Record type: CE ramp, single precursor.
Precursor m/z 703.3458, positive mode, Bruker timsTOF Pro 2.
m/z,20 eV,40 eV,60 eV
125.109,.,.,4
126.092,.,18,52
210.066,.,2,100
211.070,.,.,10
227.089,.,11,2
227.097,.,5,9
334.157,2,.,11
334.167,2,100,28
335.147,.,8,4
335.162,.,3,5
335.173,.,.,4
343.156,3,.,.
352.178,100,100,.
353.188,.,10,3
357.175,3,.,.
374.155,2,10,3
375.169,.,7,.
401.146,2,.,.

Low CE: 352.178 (C19H22N5O2+) most intense. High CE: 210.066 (C12H8N3O+) most intense.
adduct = [2M+H]+
formula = C19H21N5O2
smiles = Cc1cc(C(=O)NC2CCC(=O)NC2(C)C)nn1-c1cccc(C#N)c1
name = 1-(3-cyanophenyl)-N-(2,2-dimethyl-6-oxopiperidin-3-yl)-5-methyl-1H-pyrazole-3-carboxamide
